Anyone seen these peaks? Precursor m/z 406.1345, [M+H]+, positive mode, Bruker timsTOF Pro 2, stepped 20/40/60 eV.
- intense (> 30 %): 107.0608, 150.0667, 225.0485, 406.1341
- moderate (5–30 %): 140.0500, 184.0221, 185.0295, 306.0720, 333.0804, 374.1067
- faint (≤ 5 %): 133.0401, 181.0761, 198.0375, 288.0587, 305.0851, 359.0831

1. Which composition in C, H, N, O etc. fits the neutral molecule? C21H19N5O2S
2. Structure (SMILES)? COCc1nc(N2Cc3nc(C)nc(O)c3C2)c2c(-c3ccccc3)csc2n1
3. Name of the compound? 6-[2-(methoxymethyl)-5-phenylthieno[2,3-d]pyrimidin-4-yl]-2-methyl-5H,6H,7H-pyrrolo[3,4-d]pyrimidin-4-ol
